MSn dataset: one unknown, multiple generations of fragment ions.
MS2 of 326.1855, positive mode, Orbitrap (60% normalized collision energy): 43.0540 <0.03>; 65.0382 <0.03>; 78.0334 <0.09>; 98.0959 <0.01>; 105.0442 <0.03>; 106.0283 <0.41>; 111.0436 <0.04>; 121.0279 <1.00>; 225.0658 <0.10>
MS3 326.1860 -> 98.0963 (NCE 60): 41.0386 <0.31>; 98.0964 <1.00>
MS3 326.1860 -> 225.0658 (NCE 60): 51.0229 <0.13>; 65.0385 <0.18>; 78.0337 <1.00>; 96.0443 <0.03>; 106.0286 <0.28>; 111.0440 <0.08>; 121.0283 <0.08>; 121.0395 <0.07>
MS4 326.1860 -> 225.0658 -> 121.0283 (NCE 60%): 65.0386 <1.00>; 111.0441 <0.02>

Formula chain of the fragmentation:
C19H24N3O2+ -(C13H12N2O2)-> C6H12N+
C19H24N3O2+ -(C6H15N)-> C13H9N2O2+
Question: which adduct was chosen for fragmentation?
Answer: [M+H]+
Question: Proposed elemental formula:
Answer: C19H23N3O2
Question: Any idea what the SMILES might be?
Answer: CCCN(CCC)C(=O)c1ccc(NC(=O)c2ccncc2)cc1
